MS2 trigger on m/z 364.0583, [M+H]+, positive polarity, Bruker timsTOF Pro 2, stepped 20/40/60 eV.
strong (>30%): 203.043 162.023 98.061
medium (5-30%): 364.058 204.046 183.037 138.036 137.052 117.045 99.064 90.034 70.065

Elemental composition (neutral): C13H12F3N3O4S
Which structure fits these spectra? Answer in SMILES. CN1CCC(c2nc(-c3ccccc3OC(F)(F)F)no2)S1(=O)=O
